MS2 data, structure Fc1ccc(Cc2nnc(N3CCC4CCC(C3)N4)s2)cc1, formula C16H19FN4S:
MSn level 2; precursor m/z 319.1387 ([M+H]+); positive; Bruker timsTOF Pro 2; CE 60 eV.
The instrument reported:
m/z 109.0450  100 "C7H6F+"; 82.0657  18 "C5H8N+"; 80.0498  8 "C5H6N+"; 110.0969  5 "C7H12N+"; 210.0489  5 "C9H9FN3S+"; 79.0545  4 "C6H7+"; 77.0396  4 "C6H5+"; 83.0296  4
Ion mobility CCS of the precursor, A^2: 175.6
